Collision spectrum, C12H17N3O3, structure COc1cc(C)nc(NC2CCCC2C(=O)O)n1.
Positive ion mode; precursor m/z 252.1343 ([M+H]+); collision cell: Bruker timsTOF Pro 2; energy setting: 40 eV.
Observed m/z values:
# Dominant (over 30%)
95.0500 [C6H7O+]	140.0828 [C6H10N3O+]	123.0561 [C6H7N2O+]	166.0621 [C7H8N3O2+]	84.0449 [C4H6NO+]
# Intermediate (5 to 30%)
83.0244	141.0666	164.0828 [C8H10N3O+]	108.0562 [C5H6N3+]	216.1135 [C12H14N3O+]	234.1238 [C12H16N3O2+]	206.1292 [C11H16N3O+]
# Minor (up to 5%)
67.0547 [C5H7+]	152.0829 [C7H10N3O+]	93.0450 [C5H5N2+]
